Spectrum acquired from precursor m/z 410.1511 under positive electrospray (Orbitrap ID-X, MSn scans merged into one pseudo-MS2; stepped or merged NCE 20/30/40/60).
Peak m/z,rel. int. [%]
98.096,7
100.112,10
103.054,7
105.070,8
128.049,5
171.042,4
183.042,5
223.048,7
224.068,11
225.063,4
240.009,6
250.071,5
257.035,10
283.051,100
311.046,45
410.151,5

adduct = [M+H]+
formula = C20H22F3N3OS
groups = amide, thioether, benzene ring, piperidine, pyrimidine, trifluoromethyl
name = 1-(3-methylpiperidin-1-yl)-2-{[4-phenyl-6-(trifluoromethyl)pyrimidin-2-yl]sulfanyl}propan-1-one
smiles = S(c1nc(-c2ccccc2)cc(C(F)(F)F)n1)C(C)C(=O)N1CCCC(C)C1
